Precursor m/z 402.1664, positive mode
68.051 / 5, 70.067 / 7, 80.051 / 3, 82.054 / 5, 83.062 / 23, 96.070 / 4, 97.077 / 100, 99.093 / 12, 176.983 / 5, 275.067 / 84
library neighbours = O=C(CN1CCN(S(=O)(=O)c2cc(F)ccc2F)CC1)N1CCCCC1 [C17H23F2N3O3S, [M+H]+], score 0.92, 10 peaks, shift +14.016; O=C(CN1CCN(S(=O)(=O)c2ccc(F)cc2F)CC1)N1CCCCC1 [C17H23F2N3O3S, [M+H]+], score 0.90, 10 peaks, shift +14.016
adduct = [M+H]+
neutral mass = 401.1585
formula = C18H25F2N3O3S
precursor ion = C18H26F2N3O3S+
fragments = 275.067 C11H13F2N2O2S+; 176.983 C6H3F2O2S+; 99.093 C5H11N2+; 97.077 C5H9N2+; 83.062 C4H7N2+; 82.054 C4H6N2+; 70.067 C4H8N+; 68.051 C4H6N+
groups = amide; tertiary amine; sulfonamide; benzene ring; piperazine; aryl fluoride
smiles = Fc1ccc(F)cc1S(=O)(=O)N1CCN(CC(=O)NC2CCCCC2)CC1
instrument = Bruker timsTOF Pro 2
collision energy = 60 eV
ccs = 202.1
